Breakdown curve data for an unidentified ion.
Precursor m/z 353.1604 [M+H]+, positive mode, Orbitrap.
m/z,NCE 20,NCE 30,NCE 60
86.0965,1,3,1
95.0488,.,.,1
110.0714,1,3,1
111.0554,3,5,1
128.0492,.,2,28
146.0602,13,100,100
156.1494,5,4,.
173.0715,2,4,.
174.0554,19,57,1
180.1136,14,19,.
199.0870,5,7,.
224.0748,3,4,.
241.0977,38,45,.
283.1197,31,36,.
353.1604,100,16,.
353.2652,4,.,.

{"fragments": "283.1197 C15H15N4O2+; 241.0977 C14H13N2O2+; 180.1136 C9H14N3O+; 128.0492 C9H6N+", "formula": "C19H20N4O3", "smiles": "CC(C)c1nc(C2CN(C(=O)c3ccc4ccccc4n3)CCO2)no1"}
